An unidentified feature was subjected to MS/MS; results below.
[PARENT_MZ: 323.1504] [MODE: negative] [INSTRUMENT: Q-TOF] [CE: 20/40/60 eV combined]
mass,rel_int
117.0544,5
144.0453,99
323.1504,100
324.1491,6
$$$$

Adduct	[M-H]-
Formula	C18H20N4O2
Smiles	Cc1cc(C)n(CCCNC(=O)c2cc3ccccc3c(=O)[nH]2)n1
